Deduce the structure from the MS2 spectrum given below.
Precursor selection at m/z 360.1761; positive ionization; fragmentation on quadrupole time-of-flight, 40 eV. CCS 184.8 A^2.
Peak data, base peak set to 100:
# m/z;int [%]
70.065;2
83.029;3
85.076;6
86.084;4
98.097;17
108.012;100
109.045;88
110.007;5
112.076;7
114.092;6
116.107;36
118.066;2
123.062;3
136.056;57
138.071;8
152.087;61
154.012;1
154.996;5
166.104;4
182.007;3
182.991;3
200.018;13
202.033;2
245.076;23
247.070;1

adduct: [M+H]+
formula: C16H26FN3O3S
groups: tertiary amine, sulfonamide, benzene ring, morpholine, aryl fluoride
smiles: CC1CN(S(=O)(=O)NCC(c2cccc(F)c2)N(C)C)CC(C)O1
